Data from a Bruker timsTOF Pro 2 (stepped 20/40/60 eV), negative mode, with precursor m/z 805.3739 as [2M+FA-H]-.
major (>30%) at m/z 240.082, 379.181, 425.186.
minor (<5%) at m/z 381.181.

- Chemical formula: C18H28N4O3S
- Formula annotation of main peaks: 379.181 C18H27N4O3S-; 240.082 C10H14N3O2S-
- Give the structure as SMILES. CC1(C)CCCC1NC(=O)N1CCN(c2ccc(S(N)(=O)=O)cc2)CC1
